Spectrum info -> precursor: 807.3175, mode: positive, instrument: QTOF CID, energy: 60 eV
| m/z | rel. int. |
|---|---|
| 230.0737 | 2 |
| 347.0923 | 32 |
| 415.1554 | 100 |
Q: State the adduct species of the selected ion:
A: [2M+Na]+
Q: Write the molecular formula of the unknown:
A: C22H21FN4O2
